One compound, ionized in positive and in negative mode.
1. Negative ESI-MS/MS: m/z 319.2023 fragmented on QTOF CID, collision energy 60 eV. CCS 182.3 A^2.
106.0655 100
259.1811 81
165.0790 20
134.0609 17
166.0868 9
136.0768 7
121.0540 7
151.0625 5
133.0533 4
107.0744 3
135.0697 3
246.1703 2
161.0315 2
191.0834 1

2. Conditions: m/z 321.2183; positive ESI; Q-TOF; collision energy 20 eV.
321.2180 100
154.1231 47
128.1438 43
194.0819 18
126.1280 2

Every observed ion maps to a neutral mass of 320.2096 from 319.2023 as [M-H]-, 320.2110 from 321.2183 as [M+H]+.
1. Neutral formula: C18H28N2O3
2. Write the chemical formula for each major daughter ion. from the [M-H]- precursor, 259.1811 C16H23N2O-; 166.0868 C9H12NO2-; 165.0790 C9H11NO2-; 134.0609 C8H8NO-; 106.0655 C7H8N-
3. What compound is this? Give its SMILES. CCc1[nH]c(C(=O)N2CC(C)CCCC2C)c(C)c1C(=O)OC
